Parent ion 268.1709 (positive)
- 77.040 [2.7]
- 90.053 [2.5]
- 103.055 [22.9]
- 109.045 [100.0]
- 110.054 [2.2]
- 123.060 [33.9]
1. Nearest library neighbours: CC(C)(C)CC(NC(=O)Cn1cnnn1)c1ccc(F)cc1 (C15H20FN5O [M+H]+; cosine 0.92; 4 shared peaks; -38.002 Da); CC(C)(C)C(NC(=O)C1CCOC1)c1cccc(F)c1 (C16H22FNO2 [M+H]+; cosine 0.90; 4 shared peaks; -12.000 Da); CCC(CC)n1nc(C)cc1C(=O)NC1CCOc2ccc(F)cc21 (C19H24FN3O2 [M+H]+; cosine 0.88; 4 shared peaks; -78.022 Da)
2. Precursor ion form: [M+H]+
3. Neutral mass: 267.1635
4. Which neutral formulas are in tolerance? C15H22FNO2 (+0.6 ppm), C12H23F2NO3 (-3.7 ppm), C13H21F4N (+9.8 ppm); 9 CHNOPSFCl formulas within 10 ppm
5. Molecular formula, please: C15H22FNO2
6. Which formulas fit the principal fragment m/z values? 123.060 C8H8F+, 109.045 C7H6F+
7. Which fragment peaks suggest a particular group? 109.045 = fluorobenzyl
8. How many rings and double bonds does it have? 5
9. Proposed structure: COCC(=O)NC(CC(C)(C)C)c1ccc(F)cc1
10. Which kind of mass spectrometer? Bruker timsTOF Pro 2
11. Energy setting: 40 eV
12. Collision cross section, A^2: 163.1
